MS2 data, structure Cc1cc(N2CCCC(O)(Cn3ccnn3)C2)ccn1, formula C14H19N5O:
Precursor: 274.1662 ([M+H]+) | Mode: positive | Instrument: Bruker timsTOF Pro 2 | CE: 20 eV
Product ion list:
minor (up to 5%): 163.123 [C10H15N2+] 149.108 [C9H13N2+] 187.123 [C12H15N2+]
intermediate (5 to 30%): 189.139 [C12H17N2+] 246.160 206.141 [C10H16N5+] 205.134 [C12H17N2O+] 135.092 [C8H11N2+] 121.077 [C7H9N2+] 191.119 [C11H15N2O+]
dominant (over 30%): 274.166 [C14H20N5O+] 136.100 [C8H12N2+]
CCS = 161.2
